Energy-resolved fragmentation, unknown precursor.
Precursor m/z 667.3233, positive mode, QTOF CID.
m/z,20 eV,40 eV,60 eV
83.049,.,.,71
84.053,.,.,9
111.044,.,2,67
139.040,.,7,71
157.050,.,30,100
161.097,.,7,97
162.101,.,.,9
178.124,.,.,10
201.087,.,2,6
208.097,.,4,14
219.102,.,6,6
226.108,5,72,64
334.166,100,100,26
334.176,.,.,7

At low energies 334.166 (C18H24NO5+) dominates the spectrum; 157.050 (C7H9O4+) does so at high energies.
Which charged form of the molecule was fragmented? [2M+H]+. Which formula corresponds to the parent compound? C18H23NO5. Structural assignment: COc1ccc(C2CCCN2C(=O)C2=CC(O)C(O)C(O)C2)cc1. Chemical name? (1R,2S,3R)-5-[2-(4-methoxyphenyl)pyrrolidine-1-carbonyl]cyclohex-4-ene-1,2,3-triol.
